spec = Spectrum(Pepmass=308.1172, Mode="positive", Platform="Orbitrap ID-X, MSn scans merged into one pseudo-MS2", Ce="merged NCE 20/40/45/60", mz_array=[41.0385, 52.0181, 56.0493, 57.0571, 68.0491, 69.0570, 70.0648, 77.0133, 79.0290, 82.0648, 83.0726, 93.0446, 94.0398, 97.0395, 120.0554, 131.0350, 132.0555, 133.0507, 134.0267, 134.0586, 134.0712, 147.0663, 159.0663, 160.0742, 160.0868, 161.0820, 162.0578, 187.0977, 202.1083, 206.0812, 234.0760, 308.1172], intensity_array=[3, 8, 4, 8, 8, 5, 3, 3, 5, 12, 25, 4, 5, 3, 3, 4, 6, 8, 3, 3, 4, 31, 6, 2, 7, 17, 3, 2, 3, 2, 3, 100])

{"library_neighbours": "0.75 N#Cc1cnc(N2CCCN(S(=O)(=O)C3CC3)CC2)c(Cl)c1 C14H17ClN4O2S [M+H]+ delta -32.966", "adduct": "[M+H]+", "candidate_formulas": "C13H17N5O2S (-1.2 ppm), C14H23Cl2NO2 (-2.2 ppm), C21H13N3 (-3.3 ppm); 21 CHNOPSFCl formulas within 5 ppm", "formula": "C13H17N5O2S", "smiles": "N#Cc1nccnc1N1CCCN(S(=O)(=O)C2CC2)CC1"}
